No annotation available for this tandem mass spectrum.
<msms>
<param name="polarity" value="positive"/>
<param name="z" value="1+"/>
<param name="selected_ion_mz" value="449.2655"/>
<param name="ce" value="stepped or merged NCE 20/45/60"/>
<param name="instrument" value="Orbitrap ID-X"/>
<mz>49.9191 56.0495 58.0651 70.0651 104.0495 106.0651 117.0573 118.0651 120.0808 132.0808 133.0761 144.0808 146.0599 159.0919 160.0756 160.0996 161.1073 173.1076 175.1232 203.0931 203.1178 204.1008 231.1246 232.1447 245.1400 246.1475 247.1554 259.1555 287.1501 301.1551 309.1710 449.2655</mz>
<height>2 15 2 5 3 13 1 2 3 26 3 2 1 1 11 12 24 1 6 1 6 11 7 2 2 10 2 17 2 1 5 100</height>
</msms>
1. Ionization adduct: [M+H]+
2. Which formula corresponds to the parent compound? C25H32N6O2
3. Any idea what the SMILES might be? Cc1cc(C)nc(-n2nc(C(C)(C)C)cc2OCC(=O)N2CCN(c3ccccc3)CC2)n1
